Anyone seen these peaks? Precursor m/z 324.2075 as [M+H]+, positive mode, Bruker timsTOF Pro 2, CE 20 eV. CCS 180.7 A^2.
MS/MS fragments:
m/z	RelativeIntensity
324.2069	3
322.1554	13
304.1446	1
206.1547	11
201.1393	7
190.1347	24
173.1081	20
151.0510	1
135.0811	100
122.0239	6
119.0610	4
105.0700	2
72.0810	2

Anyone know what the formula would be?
C20H25N3O
Structure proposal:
COc1ccccc1C(C)NC(c1nc2ccccc2[nH]1)C(C)C
